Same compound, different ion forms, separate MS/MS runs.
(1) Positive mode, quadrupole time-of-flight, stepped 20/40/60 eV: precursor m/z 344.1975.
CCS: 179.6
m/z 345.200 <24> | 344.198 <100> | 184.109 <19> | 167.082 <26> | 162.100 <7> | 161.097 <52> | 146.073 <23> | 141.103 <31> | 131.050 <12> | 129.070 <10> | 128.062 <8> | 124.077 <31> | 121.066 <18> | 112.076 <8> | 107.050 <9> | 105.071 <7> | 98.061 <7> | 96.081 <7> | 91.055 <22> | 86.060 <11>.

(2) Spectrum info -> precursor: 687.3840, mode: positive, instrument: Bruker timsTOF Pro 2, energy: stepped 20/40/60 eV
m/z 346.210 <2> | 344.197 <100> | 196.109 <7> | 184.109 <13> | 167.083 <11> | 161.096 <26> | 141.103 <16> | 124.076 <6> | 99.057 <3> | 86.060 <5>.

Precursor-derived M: 343.1902 from 344.1975 as [M+H]+; 343.1884 from 687.3840 as [2M+H]+.
Predicted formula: C19H25N3O3. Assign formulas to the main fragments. from the [2M+H]+ precursor, 344.197 C19H26N3O3+, 184.109 C8H14N3O2+, 167.083 C8H11N2O2+, 161.096 C11H13O+, 141.103 C7H13N2O+. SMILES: COc1cccc(C2CC2CNC(=O)N2CC(N3CCCC3=O)C2)c1.
